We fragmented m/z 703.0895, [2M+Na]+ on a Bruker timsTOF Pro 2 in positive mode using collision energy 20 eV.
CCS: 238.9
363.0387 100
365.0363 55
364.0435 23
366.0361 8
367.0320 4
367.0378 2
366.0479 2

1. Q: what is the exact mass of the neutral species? 340.0494
2. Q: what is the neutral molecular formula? C14H14Cl2N4O2
